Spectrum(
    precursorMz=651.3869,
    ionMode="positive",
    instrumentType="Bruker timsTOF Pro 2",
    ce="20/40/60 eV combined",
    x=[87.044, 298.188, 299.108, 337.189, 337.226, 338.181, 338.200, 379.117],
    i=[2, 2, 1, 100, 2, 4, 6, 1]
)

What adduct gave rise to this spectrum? [2M+Na]+. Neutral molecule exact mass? 314.1994. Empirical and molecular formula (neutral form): C19H26N2O2. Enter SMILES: O=C(NCc1ccc2c(c1)CCC2)NC1CCOC(C2CC2)C1. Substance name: 1-(2-cyclopropyloxan-4-yl)-3-[(2,3-dihydro-1H-inden-5-yl)methyl]urea.
